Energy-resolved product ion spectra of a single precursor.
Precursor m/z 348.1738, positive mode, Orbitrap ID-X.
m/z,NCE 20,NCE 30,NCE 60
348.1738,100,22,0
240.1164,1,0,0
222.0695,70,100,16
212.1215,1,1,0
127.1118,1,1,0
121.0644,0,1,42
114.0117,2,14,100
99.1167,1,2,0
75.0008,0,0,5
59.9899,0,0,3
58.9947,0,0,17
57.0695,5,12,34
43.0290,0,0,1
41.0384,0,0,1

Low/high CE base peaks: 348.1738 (C18H26N3O2S+) / 114.0117 (C3H4N3S+).
Adduct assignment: [M+H]+. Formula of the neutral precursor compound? C18H25N3O2S. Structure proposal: c1(Cc2ccc(OC)cc2)nnc(NC(=O)C(CC)CCCC)s1. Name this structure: 2-ethyl-N-[5-(4-methoxybenzyl)-1,3,4-thiadiazol-2-yl]hexanamide.
